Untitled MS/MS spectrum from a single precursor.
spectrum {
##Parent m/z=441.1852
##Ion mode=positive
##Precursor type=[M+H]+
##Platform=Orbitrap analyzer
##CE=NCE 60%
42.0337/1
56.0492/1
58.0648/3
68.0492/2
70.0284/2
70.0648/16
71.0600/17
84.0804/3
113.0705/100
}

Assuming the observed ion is [M+H]+, M is 441.1852 - 1.0073 = 440.1779 Da.
Formula: C24H26ClFN4O, 0.0 ppm, RDBE 13 (one of 102 candidates at 5 ppm).
Can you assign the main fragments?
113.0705 C5H9N2O+, loss of C19H18ClFN2
71.0600 C3H7N2+, loss of C21H20ClFN2O
70.0648 C4H8N+, loss of C20H19ClFN3O
Explained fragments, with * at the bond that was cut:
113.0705 *CCN1CCNC1=O
Superclass/class: Pyrroles / Substituted pyrroles
On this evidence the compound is Sertindole (C24H26ClFN4O), SMILES Clc1ccc2c(c1)c(C1CCN(CCN3CCNC3=O)CC1)cn2-c1ccc(F)cc1.
